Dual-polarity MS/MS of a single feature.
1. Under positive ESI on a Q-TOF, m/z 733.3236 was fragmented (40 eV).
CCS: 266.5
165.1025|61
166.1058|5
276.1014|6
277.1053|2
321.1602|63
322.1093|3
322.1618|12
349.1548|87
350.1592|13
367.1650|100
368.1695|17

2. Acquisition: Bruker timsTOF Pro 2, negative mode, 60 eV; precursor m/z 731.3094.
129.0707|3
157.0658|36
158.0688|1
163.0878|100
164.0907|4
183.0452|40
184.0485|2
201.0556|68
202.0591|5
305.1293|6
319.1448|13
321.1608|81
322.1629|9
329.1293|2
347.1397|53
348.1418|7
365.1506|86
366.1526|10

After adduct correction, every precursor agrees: 366.1582 from 733.3236 as [2M+H]+; 366.1583 from 731.3094 as [2M-H]-.
Chemical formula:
C21H22N2O4
Peak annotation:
from the [2M-H]- precursor, 365.1506 C21H21N2O4-, 347.1397 C21H19N2O3-, 321.1608 C20H21N2O2-, 201.0556 C12H9O3-, 163.0878 C9H11N2O-
Suggested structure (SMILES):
CN(C)C(=O)c1cccc(NC(=O)CC2(C(=O)O)Cc3ccccc3C2)c1
